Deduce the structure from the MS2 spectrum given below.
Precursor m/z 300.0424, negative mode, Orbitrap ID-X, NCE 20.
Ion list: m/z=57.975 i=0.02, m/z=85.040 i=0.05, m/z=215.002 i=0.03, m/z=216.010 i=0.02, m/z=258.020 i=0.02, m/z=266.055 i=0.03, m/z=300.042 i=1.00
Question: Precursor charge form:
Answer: [M-H]-
Question: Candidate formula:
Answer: C12H10F3N3OS
Question: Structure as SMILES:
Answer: n1c(SCc2cccc(C(F)(F)F)c2)[nH]nc(C)c1=O
